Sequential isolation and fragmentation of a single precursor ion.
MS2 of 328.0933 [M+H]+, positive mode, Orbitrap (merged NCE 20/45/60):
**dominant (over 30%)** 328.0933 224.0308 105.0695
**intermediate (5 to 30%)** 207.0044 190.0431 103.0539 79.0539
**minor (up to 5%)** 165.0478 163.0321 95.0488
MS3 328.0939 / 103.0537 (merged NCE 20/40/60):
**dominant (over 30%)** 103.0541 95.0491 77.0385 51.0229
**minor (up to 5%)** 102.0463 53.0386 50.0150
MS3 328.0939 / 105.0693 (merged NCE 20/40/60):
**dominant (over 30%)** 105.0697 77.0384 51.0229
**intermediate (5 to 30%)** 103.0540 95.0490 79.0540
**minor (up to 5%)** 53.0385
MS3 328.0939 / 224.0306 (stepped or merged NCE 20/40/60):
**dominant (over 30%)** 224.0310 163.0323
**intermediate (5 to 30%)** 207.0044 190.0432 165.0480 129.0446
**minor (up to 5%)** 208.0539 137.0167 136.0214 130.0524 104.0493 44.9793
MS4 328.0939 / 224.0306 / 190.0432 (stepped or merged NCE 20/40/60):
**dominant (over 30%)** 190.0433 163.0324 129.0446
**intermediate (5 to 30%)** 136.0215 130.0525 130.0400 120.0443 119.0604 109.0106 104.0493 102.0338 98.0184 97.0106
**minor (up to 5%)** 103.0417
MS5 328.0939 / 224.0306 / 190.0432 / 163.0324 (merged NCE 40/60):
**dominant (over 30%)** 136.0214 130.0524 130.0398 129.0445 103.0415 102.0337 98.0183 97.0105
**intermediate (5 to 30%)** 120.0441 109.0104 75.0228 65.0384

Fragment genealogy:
C17H18N3S2+, minus C9H11N3S2 gives C8H7+
C17H18N3S2+, minus C9H9N3S2 gives C8H9+
C17H18N3S2+, minus C8H8 gives C9H10N3S2+, minus H2S gives C9H8N3S+, minus CHN gives C8H7N2S+
{"formula": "C17H17N3S2", "smiles": "Nc1nc(SCCc2ccccc2)nc2sc3c(c12)CCC3"}
